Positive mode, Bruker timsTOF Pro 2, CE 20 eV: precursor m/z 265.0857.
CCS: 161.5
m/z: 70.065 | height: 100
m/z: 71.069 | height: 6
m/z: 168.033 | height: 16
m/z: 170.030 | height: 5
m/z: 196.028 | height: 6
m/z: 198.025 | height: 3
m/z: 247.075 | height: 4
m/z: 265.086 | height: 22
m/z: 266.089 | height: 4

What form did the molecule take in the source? [M+H]+
Formulas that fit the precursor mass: C12H13ClN4O (+2.4 ppm), C10H9FN6O2 (+5.0 ppm), C6H14F2N2O7 (+5.7 ppm), C8H17N4O2PS (-9.7 ppm); 30 CHNOPSFCl formulas within 10 ppm
What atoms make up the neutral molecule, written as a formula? C12H13ClN4O
Assign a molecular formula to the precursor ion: C12H14ClN4O+
Substance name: N-(7-chloro-1H-indazol-3-yl)pyrrolidine-2-carboxamide
What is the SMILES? O=C(Nc1n[nH]c2c(Cl)cccc12)C1CCCN1
